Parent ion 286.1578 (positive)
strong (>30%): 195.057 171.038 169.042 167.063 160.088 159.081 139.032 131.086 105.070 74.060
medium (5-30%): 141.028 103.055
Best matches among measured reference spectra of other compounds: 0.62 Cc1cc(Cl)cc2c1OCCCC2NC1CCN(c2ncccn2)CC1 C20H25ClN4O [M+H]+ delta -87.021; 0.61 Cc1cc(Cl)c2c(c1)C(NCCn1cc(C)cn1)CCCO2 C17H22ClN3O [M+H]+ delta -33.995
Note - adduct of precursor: [M+H]+
MONOISOTOPIC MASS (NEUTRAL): 285.1496
What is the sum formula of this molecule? C15H24ClNO2
Formula, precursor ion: C15H25ClNO2+
Which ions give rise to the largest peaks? 169.042 C9H10ClO+; 139.032 C8H8Cl+; 131.086 C10H11+
Q: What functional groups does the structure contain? alcohol, secondary amine, benzene ring, aryl chloride
SMILES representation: Cc1cc(OCC(O)CNC(C)(C)C)cc(C)c1Cl
Instrument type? Bruker timsTOF Pro 2
Energy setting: 40 eV
CCS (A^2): 173.3
